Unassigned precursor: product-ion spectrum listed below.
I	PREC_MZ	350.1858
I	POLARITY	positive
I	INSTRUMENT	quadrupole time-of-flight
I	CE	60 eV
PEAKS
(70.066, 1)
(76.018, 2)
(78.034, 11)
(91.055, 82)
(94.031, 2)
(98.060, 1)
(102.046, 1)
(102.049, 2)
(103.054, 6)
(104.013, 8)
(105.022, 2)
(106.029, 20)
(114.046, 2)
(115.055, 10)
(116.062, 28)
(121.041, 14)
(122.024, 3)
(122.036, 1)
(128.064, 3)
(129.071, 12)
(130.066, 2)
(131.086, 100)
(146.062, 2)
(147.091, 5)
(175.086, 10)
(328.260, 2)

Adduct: [M+H]+
Formula: C21H23N3O2
Smiles: O=C(NC1CCCc2ccccc21)c1cccc(C(=O)N2CCCC2)n1
